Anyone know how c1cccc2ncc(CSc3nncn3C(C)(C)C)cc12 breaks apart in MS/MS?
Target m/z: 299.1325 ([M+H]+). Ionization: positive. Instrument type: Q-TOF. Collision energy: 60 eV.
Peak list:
70.041	82	C2H4N3+
103.055	57
115.055	153
128.050	101	C9H6N+
129.058	65	C9H7N+
130.066	999	C9H8N+
142.066	103	C10H8N+
143.073	139	C10H9N+
173.030	79	C10H7NS+
174.038	748	C10H8NS+
